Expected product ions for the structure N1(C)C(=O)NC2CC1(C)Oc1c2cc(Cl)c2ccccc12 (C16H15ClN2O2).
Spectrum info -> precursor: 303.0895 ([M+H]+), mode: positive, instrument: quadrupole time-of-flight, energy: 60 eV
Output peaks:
over 30%	229.042 [C14H10ClO+]; 194.073; 165.070 [C13H9+]
5 to 30%	228.034 [C14H9ClO+]; 193.065 [C14H9O+]
up to 5%	176.062 [C14H8+]; 164.062 [C13H8+]
Ion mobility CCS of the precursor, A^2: 168.8
